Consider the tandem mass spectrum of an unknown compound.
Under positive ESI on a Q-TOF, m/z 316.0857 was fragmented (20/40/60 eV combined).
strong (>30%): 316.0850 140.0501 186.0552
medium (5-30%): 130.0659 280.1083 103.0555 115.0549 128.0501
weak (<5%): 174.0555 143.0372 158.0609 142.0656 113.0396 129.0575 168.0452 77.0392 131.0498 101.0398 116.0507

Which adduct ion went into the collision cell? [M+H]+. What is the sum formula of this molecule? C16H14ClN3O2. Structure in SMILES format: Cc1nn(Cc2cc(C(=O)O)c3ccccc3n2)c(C)c1Cl.
